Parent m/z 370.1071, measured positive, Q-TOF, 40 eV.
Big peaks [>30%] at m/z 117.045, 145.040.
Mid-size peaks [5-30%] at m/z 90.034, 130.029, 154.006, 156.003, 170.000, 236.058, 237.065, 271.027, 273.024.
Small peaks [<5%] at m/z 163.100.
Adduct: [M+H]+
Neutral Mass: 369.0993
Precursor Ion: C18H17ClN5O2+
Fragments: 170.000 C7H5ClNO2+; 154.006 C7H5ClNO+; 130.029 C8H4NO+; 90.034 C6H4N+
Formula: C18H16ClN5O2
Rdbe: 13
Groups: amide, benzene ring, aryl chloride
Smiles: CCC1CN(C(=O)c2cccc(-n3cnnn3)c2)c2cccc(Cl)c2O1
